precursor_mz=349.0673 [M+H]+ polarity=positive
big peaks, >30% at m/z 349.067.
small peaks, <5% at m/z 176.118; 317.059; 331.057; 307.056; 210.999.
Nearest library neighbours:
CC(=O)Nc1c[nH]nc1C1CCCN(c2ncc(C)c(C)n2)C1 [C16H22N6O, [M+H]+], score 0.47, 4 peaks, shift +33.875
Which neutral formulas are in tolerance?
C16H16N2O3S2 (-0.6 ppm), C13H20ClF3OS2 (+1.2 ppm), C11H23Cl2N2O2PS (+1.5 ppm), C13H17O9P (-2.9 ppm); 64 CHNOPSFCl formulas within 5 ppm
Which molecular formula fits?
C16H16N2O3S2
Structure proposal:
Cc1cc(-c2csc(Nc3ccc(S(C)(=O)=O)cc3)n2)c(C)o1
MS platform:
Orbitrap ID-X
Which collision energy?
NCE 20%
